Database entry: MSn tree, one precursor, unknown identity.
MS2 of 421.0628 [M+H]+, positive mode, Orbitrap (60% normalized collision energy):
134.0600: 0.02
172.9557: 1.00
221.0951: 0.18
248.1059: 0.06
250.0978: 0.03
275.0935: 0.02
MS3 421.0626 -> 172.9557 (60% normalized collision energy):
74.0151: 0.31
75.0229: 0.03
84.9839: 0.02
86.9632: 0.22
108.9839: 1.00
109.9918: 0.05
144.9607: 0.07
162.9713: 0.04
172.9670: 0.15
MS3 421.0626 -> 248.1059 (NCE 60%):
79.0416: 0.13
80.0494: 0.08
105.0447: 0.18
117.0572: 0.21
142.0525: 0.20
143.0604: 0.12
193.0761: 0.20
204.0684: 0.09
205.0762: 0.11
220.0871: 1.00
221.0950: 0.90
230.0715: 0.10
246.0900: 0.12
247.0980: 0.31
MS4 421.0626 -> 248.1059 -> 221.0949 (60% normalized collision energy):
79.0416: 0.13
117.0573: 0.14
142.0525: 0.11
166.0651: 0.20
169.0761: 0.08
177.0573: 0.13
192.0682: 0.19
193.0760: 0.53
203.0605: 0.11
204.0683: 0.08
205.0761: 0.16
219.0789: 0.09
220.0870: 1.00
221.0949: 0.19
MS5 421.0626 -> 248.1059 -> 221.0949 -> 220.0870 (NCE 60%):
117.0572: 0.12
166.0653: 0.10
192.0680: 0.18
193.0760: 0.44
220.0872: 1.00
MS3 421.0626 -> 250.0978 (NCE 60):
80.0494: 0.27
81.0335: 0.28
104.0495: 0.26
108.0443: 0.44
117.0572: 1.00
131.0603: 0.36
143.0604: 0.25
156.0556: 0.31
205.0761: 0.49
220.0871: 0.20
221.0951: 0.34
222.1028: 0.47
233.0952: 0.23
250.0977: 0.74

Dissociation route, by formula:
C22H15Cl2N4O+ -(C15H12N4)-> C7H3Cl2O+
Elemental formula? C22H14Cl2N4O. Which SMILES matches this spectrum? O=C(Nc1ccc2[nH]nc(-c3ccc4[nH]ccc4c3)c2c1)c1c(Cl)cccc1Cl. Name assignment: MD2-TLR4-IN-1.
